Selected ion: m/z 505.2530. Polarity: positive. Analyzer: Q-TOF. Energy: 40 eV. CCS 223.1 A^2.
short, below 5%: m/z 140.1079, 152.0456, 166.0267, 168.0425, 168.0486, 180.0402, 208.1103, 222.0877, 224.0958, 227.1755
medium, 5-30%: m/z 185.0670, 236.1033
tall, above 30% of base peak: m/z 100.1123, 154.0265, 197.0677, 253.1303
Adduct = [2M+H]+
Formula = C11H16N4O3
Name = 5-amino-N-(2,2-dimethylcyclopropyl)-N-methyl-2,6-dioxo-1,2,3,6-tetrahydropyrimidine-4-carboxamide
Smiles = CN(C(=O)c1[nH]c(=O)[nH]c(=O)c1N)C1CC1(C)C
